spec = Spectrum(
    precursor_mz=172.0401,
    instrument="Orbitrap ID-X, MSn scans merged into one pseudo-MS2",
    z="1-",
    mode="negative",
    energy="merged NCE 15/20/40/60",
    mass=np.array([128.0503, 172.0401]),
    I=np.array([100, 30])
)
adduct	[M-H]-
candidate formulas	C10H7NO2 (-1.7 ppm), C5H8ClN5 (+3.2 ppm)
formula	C10H7NO2
name	Quinoline-3-carboxylic acid
smiles	O=C(O)c1cnc2ccccc2c1
reported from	Portulaca oleracea
